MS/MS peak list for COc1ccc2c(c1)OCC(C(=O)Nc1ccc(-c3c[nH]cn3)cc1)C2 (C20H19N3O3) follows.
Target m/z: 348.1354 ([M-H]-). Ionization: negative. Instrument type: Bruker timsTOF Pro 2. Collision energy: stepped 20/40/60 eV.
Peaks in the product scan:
133.029 = 8.1
157.064 = 9.0
158.072 = 18.9
170.072 = 100.0
177.056 = 47.8
212.081 = 7.7
348.134 = 56.6
